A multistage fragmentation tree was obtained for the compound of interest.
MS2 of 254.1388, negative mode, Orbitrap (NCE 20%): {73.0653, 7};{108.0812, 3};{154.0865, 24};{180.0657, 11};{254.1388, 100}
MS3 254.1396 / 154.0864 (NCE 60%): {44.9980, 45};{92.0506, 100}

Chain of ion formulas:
C13H20NO4-, minus C5H8O2 gives C8H12NO2-
{"adduct": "[M-H]-", "formula": "C13H21NO4", "smiles": "CC(C)(C)OC(=O)N1CC2C(C1C(=O)O)C2(C)C"}
